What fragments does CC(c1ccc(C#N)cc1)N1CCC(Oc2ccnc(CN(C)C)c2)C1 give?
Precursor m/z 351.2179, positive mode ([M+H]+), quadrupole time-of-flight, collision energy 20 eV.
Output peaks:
MODERATE, 5-30%: 70.065 [C4H8N+] / 130.066 [C9H8N+]. INTENSE, >30%: 153.103 [C8H13N2O+] / 199.123 [C13H15N2+] / 351.218 [C21H27N4O+].
